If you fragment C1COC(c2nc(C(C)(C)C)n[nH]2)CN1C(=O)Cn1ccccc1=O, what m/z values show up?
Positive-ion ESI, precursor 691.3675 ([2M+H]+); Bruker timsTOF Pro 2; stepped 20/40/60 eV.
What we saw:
ABUNDANT (>30%): 211.1552 [C10H19N4O+]	346.1889 [C17H24N5O3+]
LESS ABUNDANT (5-30%): 108.0472	136.0404 [C7H6NO2+]
CCS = 238.8
